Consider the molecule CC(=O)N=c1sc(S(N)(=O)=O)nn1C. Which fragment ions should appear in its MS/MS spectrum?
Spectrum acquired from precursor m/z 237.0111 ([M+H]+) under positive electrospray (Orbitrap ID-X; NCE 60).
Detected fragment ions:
(57.045,1.00)  (195.001,0.17) [C3H7N4O2S2+]  (43.018,0.09) [C2H3O+]  (116.028,0.08) [C3H6N3S+]  (79.980,0.06) [H2NO2S+]  (59.990,0.02).
